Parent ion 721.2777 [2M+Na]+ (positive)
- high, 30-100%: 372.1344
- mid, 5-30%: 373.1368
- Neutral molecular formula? C17H20FN3O4
- What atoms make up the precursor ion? C34H40F2N6NaO8+
- Instrument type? Bruker timsTOF Pro 2
- CE: 40 eV
- CCS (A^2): 266.2
